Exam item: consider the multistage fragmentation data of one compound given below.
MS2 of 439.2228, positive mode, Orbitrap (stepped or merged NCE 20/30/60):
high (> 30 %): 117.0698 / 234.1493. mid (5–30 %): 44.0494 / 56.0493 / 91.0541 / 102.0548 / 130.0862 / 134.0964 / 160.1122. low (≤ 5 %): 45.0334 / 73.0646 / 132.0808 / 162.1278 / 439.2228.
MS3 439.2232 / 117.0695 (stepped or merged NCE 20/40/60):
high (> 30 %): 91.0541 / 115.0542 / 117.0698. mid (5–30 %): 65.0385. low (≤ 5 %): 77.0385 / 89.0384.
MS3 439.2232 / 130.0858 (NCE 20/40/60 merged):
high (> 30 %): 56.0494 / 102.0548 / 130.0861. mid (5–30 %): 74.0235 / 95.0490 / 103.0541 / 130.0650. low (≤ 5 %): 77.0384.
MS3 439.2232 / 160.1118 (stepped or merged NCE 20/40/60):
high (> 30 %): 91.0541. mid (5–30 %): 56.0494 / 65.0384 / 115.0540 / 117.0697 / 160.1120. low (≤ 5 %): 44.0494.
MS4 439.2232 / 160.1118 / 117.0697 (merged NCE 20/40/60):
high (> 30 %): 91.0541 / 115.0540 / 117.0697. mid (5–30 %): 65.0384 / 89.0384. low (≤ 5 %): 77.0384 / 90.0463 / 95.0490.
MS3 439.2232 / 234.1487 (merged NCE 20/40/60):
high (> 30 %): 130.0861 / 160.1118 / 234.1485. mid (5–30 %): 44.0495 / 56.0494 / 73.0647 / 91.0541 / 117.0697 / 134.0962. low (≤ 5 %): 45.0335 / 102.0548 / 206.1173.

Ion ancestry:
C25H31N2O5+, minus C16H22N2O5 gives C9H9+
C25H31N2O5+, minus C19H19NO3 gives C6H12NO2+
C25H31N2O5+, minus C14H17NO5 gives C11H14N+, minus C2H5N gives C9H9+
C25H31N2O5+, minus C11H11NO3 gives C14H20NO2+
Determine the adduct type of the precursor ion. [M+H]+. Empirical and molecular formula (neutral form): C25H30N2O5. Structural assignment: CCOC(=O)C(CCc1ccccc1)NC(C)C(=O)N1Cc2ccccc2CC1C(=O)O. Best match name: quinapril.
